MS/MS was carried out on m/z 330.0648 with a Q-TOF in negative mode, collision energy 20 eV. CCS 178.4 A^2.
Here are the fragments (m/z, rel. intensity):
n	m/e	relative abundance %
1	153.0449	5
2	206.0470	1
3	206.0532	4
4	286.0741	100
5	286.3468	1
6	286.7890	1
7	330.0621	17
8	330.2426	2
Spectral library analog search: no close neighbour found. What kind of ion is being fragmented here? [M-H]-. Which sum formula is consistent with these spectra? C13H17NO7S. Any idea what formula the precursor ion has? C13H16NO7S-. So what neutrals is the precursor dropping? CO2 (carbon dioxide) to 286.0741. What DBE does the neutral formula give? 6. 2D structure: COC(=O)c1cc(S(=O)(=O)N2CCCC(C(=O)O)C2)oc1C.
